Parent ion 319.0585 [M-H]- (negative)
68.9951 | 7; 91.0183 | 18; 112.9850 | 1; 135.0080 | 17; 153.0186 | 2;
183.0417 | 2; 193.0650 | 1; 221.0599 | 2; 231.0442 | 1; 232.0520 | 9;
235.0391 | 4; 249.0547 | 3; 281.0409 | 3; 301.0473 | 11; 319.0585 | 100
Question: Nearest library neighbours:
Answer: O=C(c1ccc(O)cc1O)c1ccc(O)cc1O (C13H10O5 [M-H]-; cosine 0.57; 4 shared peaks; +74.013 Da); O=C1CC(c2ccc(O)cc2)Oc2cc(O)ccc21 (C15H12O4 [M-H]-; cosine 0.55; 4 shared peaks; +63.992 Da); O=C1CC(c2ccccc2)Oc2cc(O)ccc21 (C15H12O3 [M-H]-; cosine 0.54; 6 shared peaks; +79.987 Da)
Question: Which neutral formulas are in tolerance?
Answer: C17H11F3O3 (-0.8 ppm), C9H13ClF4N4O2 (-1.7 ppm), C10H17ClF3N2O2P (-3.3 ppm), C9H18FO9P (-4.6 ppm); 44 CHNOPSFCl formulas within 5 ppm
Question: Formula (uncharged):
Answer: C17H11F3O3
Question: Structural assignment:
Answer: Cc1ccccc1-c1c(C(F)(F)F)oc2cc(O)ccc2c1=O
Question: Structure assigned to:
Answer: 7-hydroxy-3-(2-methylphenyl)-2-(trifluoromethyl)-4H-chromen-4-one
Question: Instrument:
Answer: Orbitrap ID-X
Question: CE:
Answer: stepped or merged NCE 20/60
